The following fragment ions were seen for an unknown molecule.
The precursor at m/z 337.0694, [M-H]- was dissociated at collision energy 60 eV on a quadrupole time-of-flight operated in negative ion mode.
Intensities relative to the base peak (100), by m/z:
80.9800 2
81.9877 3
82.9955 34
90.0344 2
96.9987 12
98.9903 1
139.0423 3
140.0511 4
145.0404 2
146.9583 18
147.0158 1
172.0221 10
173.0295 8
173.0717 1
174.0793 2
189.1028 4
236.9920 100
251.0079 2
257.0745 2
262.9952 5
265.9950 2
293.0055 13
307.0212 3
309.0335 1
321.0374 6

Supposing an [M-H]- ion, M works out to 337.0694 + 1.0073 = 338.0767 Da.
Even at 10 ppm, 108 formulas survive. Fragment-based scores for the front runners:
C9H17F3N2O6S +2.2 ppm, 76%
C15H18N2O3S2 +2.3 ppm, 100%
C11H14F3N4O3P +3.3 ppm, 49%
C10H11ClN10O2 +3.5 ppm, 68%
Final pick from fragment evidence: C15H18N2O3S2, at +2.3 ppm, RDBE 8.
Fragment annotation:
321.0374 C14H13N2O3S2-, loss of CH4
293.0055 C12H9N2O3S2-, loss of C3H8
262.9952 C11H7N2O2S2-, loss of C4H10O
236.9920 C10H7NO2S2-, loss of C5H10NO
146.9583 C4H3O2S2-, loss of C11H14N2O
140.0511 C10H6N-, loss of C5H11NO3S2
82.9955 C4H3S-, loss of C11H14N2O3S
Substructure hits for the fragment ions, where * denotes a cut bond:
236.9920 *c1ccc(NS(=O)(=O)c2cccs2)cc1
146.9583 *S(=O)(=O)c1cccs1
82.9955 *c1cccs1
The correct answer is N,N-diethyl-4-(thiophene-2-sulfonamido)benzamide, C15H18N2O3S2, SMILES c1ccsc1S(=O)(=O)Nc1ccc(C(=O)N(CC)CC)cc1.
